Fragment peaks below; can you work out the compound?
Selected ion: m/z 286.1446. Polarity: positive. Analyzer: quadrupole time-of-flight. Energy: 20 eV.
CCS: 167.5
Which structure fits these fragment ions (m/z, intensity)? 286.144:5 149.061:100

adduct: [M+H]+
formula: C17H19NO3
name: [3-({[(2,3-dihydro-1,4-benzodioxin-5-yl)methyl]amino}methyl)phenyl]methanol
smiles: OCc1cccc(CNCc2cccc3c2OCCO3)c1
